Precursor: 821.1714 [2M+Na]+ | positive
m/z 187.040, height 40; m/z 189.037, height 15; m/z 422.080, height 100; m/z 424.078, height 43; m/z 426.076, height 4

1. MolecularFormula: C18H22ClNO5S
2. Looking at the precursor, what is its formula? C36H44Cl2N2NaO10S2+
3. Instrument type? Bruker timsTOF Pro 2
4. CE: 40 eV
5. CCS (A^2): 279.2
